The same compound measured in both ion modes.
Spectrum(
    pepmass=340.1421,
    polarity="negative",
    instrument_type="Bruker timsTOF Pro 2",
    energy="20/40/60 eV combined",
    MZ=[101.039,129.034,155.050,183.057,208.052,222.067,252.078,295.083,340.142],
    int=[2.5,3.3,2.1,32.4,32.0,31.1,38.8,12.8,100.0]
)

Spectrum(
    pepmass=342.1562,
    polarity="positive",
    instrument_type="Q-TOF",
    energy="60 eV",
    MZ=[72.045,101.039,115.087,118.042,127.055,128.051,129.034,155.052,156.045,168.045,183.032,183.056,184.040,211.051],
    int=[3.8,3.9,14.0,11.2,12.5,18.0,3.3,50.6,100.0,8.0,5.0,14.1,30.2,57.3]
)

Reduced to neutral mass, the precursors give 341.1494 from 340.1421 as [M-H]-; 341.1489 from 342.1562 as [M+H]+.
{"formula": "C17H19N5O3", "fragments": "from the [M+H]+ precursor, 211.051 C12H7N2O2+, 183.056 C11H7N2O+, 168.045 C11H6NO+, 118.042 C6H4N3+, 115.087 C5H11N2O+", "smiles": "CN(C)C(=O)NCCNC(=O)c1c[nH]nc1-c1cc2ccccc2o1"}
